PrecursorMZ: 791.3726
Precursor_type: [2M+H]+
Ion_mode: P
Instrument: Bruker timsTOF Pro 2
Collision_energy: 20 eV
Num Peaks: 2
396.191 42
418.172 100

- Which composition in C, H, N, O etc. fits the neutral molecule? C20H24F3N3O2
